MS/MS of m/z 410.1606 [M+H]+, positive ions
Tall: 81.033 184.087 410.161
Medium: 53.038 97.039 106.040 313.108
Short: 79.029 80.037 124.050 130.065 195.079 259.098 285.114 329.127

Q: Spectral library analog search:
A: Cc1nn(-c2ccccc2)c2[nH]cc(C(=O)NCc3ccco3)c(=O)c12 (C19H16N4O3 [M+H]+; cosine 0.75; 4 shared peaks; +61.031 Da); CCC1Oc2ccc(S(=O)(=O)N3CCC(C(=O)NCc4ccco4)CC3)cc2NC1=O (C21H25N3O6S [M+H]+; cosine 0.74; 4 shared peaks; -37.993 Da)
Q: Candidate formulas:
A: C21H23ClF3N3 (+0.2 ppm), C24H19N5O2 (-1.3 ppm), C18H25Cl2N7 (-3.7 ppm), C15H28ClN5O4S (-4.2 ppm), C22H18F3N5 (+4.6 ppm); 68 CHNOPSFCl formulas within 5 ppm
Q: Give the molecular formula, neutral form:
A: C24H19N5O2
Q: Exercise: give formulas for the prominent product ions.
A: 313.108 C19H13N4O+, 81.033 C5H5O+, 53.038 C4H5+
Q: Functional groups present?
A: amide; aniline nitrogen; benzene ring; furan; imidazole
Q: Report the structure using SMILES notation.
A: O=C(NCc1ccco1)c1cccc(Nc2c(-c3ccccc3)nc3cnccn23)c1
Q: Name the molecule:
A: N-[(FURAN-2-YL)METHYL]-3-({2-PHENYLIMIDAZO[1,2-A]PYRAZIN-3-YL}AMINO)BENZAMIDE
Q: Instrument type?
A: Orbitrap ID-X
Q: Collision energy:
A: NCE 20/45/60 merged
